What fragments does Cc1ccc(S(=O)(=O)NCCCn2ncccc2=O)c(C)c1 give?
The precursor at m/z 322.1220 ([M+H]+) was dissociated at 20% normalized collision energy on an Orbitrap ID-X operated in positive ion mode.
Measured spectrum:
INTENSE [above 30% of base peak] | 137.0709 [C7H9N2O+]
MODERATE [5-30%] | 322.1207 [C15H20N3O3S+],216.0440 [C7H10N3O3S+],153.0369 [C8H9OS+],136.0869 [C7H10N3+]
FAINT [below 5%] | 208.0794 [C11H14NOS+],198.1239,84.0806
